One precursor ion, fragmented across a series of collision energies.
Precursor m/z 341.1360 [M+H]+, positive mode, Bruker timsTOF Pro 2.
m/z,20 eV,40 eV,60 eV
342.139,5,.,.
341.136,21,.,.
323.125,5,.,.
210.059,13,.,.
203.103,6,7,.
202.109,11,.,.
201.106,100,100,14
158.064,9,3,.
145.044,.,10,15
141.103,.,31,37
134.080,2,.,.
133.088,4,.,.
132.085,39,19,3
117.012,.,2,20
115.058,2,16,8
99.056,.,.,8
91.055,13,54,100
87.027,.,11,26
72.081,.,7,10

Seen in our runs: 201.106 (C9H17N2OS+) tops the low-energy scan, 91.055 (C7H7+) tops the high-energy scan.
1. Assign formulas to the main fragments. 210.059 C10H12NO2S+; 201.106 C9H17N2OS+; 145.044 C5H9N2OS+; 141.103 C7H13N2O+; 132.085 C6H14NS+; 117.012 C3H5N2OS+; 115.058 C6H11S+; 91.055 C7H7+
2. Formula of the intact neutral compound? C16H24N2O2S2
3. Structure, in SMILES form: CC1(C)CN(C(=O)NCCS(=O)Cc2ccccc2)CCS1
